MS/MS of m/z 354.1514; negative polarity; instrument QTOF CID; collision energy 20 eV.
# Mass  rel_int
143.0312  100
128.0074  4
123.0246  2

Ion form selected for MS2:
[M-H]-
Neutral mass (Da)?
355.1595
Candidate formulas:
C21H22FNO3 (+0.9 ppm), C18H23F2NO4 (-2.4 ppm), C19H19F2N5 (-6.1 ppm); 54 CHNOPSFCl formulas within 10 ppm
Top-ranked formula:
C18H23F2NO4
Which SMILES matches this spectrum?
CCOC1CC(NC(=O)c2c(F)ccc(OC)c2F)C12CCOCC2
